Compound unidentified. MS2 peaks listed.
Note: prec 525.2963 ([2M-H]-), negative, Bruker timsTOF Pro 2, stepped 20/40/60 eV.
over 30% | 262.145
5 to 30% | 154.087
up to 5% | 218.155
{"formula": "C15H21NO3", "smiles": "O=C(O)C1CC12CCN(C(=O)CC1C=CCC1)CC2"}
